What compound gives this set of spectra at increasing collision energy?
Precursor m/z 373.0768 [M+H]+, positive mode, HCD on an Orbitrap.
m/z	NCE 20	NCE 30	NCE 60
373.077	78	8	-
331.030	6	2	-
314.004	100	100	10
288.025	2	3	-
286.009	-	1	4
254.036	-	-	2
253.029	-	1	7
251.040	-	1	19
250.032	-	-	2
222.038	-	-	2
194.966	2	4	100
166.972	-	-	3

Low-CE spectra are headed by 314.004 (C16H9ClNO2S+); high-CE spectra are headed by 194.966 (C9H4ClOS+).
Main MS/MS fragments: 314.004 C16H9ClNO2S+, 194.966 C9H4ClOS+
Which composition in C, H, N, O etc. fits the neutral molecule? C19H17ClN2O2S
Compound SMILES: CC(C)NC(=O)c1cccc(NC(=O)c2sc3ccccc3c2Cl)c1
Can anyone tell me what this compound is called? 3-chloro-N-{3-[(isopropylamino)carbonyl]phenyl}-1-benzothiophene-2-carboxamide
